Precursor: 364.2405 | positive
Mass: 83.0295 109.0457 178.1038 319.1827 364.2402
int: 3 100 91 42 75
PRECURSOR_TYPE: [M+H]+
Mass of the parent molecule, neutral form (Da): 363.2322
Q: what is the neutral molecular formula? C20H30FN3O2
What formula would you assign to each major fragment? 319.1827 C18H24FN2O2+; 178.1038 C11H13FN+; 109.0457 C7H6F+
In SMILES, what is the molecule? CN(C)C1(CNC(=O)C2CCCN2Cc2ccc(F)cc2)CCOCC1
Compound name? N-{[4-(dimethylamino)oxan-4-yl]methyl}-1-[(4-fluorophenyl)methyl]pyrrolidine-2-carboxamide
MS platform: Bruker timsTOF Pro 2
Energy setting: 20/40/60 eV combined
Collision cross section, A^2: 182.2
